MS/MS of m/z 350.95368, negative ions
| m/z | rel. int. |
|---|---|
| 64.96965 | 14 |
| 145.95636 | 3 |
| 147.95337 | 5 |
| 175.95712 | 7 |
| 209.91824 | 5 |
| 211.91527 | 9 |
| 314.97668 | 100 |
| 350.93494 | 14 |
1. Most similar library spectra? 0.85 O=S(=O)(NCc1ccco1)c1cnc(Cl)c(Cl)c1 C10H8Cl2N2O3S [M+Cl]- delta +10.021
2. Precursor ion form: [M+Cl]-
3. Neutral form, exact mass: 315.9840
4. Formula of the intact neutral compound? C12H10Cl2N2O2S
5. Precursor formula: C12H10Cl3N2O2S-
6. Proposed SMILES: O=S(=O)(NCc1ccc(Cl)cc1)c1ccc(Cl)nc1
7. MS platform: Orbitrap ID-X
8. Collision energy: NCE 30
